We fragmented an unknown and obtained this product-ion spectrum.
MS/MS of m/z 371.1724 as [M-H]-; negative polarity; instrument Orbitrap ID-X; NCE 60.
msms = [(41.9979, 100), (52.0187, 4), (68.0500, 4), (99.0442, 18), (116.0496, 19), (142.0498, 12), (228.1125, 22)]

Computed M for [M-H]-: 371.1724 + 1.0073 = 372.1797
Q: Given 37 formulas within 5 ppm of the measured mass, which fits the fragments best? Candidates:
C19H24N4O4 -0.2 ppm, 89%
C12H24N10O2S -2.1 ppm, 89%
C13H25N8O3P +2.6 ppm, 89%
C16H25FN4O5 -3.3 ppm, 89%
Rather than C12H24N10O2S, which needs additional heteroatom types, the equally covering C19H24N4O4 is selected (-0.2 ppm, RDBE 10).
Which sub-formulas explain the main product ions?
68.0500 C4H6N-, loss of C15H17N3O4
52.0187 C3H2N-, loss of C16H21N3O4
41.9979 CNO-, loss of C18H23N3O3; cyanate
Assign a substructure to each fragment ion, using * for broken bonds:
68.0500 *NC(*)C(C)C
Result: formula C19H24N4O4, SMILES CC(C)C(NC(=O)N1CCN(C(=O)c2cc3ccccc3[nH]2)CC1)C(=O)O
